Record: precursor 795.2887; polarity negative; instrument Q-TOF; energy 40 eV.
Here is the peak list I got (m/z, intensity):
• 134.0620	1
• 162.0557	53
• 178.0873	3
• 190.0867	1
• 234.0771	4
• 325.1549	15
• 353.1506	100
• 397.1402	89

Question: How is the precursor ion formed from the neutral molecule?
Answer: [2M-H]-
Question: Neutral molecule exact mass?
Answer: 398.1478
Question: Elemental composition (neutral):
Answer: C21H22N2O6
Question: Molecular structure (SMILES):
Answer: COc1ccc(CNC(=O)CCN2C(=O)C(C)Oc3ccccc32)cc1C(=O)O
Question: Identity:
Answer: 2-methoxy-5-{[3-(2-methyl-3-oxo-3,4-dihydro-2H-1,4-benzoxazin-4-yl)propanamido]methyl}benzoic acid
